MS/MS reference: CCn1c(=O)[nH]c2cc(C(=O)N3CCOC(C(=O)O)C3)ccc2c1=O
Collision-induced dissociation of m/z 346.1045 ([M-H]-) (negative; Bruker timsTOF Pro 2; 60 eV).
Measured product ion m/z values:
115.0297 116 C7H3N2-
143.0256 90 C8H3N2O-
157.0401 66 C9H5N2O-
160.0279 92 C8H4N2O2-
186.0302 69 C9H4N3O2-
187.0523 116 C10H7N2O2-
188.0585 274
189.0676 98 C10H9N2O2-
200.0461 93 C10H6N3O2-
214.0622 999 C11H8N3O2-
228.0781 307 C12H10N3O2-
230.0571 178 C11H8N3O3-
258.0883 221 C13H12N3O3-
